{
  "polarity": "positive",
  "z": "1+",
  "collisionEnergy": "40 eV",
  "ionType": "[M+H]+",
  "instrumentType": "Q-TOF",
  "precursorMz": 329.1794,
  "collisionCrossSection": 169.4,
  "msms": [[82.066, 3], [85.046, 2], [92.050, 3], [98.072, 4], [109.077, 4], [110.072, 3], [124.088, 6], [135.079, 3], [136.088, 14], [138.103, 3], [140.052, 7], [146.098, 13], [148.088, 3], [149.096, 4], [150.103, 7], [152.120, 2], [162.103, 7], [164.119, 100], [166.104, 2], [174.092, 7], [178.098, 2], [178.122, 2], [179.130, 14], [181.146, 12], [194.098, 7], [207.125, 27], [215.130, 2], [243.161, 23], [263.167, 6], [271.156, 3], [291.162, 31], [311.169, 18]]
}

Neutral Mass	328.1711
Precursor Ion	C15H23F2N4O2+
Fragments	311.169 C15H21F2N4O+, 194.098 C8H14F2NO2+, 174.092 C8H13FNO2+, 146.098 C7H13FNO+, 98.072 C4H8N3+
Neutral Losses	H2O (water) to 311.169
Formula	C15H22F2N4O2
Rdbe	6
Groups	amide; alcohol; piperidine
Smiles	CCc1nc(C2CCN(C(=O)C(F)(F)C3(O)CCC3)CC2)n[nH]1
Name	1-[4-(5-ethyl-1H-1,2,4-triazol-3-yl)piperidin-1-yl]-2,2-difluoro-2-(1-hydroxycyclobutyl)ethan-1-one
